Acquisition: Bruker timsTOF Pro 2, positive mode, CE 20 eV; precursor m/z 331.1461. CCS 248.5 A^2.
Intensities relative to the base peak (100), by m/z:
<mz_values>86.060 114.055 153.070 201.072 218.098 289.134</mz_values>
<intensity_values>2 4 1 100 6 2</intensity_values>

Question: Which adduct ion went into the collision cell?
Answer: [M+H]+
Question: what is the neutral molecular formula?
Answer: C18H19FN2O3
Question: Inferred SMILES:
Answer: c1ccc(F)c(Oc2ccccc2CNC(=O)C(C)NC(C)=O)c1
Question: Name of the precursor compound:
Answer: 2-acetamido-N-{[2-(2-fluorophenoxy)phenyl]methyl}propanamide
